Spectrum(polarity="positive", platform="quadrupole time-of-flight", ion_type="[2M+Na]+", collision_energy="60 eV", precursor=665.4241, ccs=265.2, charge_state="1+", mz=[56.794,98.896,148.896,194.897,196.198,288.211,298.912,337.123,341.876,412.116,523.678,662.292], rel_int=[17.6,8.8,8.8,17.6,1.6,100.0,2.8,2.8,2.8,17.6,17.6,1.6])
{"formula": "C16H27N5O2"}
